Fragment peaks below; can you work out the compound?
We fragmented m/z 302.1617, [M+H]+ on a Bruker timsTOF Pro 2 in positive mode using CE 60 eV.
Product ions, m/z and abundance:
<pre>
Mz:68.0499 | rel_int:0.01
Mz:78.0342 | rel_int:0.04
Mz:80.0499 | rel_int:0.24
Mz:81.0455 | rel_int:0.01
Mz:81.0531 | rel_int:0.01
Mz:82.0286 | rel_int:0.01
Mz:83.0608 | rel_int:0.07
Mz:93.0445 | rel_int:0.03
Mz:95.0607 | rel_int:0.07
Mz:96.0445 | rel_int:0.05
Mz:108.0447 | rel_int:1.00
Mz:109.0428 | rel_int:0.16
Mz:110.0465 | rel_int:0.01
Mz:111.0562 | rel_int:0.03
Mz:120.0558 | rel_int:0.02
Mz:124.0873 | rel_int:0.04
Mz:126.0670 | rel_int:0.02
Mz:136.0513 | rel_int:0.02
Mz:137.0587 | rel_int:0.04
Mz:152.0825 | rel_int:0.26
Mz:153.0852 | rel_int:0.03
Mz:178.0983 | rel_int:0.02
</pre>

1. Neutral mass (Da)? 301.1539
2. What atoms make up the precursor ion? C15H20N5O2+
3. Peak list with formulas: 152.0825 C7H10N3O+; 108.0447 C6H6NO+; 95.0607 C5H7N2+; 83.0608 C4H7N2+; 80.0499 C5H6N+
4. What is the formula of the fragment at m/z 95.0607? C5H7N2+
5. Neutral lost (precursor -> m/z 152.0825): C8H10N2O
6. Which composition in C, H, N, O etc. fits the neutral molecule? C15H19N5O2
7. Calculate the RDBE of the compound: 9
8. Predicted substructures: amide; methoxy; aniline nitrogen; piperazine; pyrimidine
9. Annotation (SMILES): COc1ccnc(N2CCN(C(=O)c3c[nH]cc3C)CC2)n1
10. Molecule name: 4-methoxy-2-[4-(4-methyl-1H-pyrrole-3-carbonyl)piperazin-1-yl]pyrimidine
